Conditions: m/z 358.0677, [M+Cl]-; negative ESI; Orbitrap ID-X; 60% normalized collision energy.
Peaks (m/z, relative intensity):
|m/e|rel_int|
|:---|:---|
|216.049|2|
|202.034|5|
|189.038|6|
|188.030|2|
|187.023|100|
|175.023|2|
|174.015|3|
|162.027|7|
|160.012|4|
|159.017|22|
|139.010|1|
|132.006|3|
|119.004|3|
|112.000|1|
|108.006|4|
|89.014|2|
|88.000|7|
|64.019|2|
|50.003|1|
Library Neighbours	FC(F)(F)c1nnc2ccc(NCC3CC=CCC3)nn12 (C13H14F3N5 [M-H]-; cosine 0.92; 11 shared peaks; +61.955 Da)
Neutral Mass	323.0994
Formula	C14H12F3N5O
Fragments	202.034 C6H3F3N5-; 189.038 C6H4F3N4-; 187.023 C6H2F3N4-
Smiles	C(Nc1ccc2nnc(C(F)(F)F)n2n1)C(O)c1ccccc1
